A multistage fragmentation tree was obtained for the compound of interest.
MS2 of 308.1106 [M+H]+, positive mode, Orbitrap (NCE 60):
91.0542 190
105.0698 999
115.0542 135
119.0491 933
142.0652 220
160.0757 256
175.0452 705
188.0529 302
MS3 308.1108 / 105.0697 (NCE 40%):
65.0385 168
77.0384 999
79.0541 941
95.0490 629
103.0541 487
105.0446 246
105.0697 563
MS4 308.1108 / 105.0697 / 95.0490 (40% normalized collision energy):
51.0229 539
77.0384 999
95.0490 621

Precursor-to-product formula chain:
C19H18NOS+, minus C11H9NOS gives C8H9+
Provide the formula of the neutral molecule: C19H17NOS
Compound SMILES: Cc1ccc(C(=O)CSc2cc(C)c3ccccc3n2)cc1
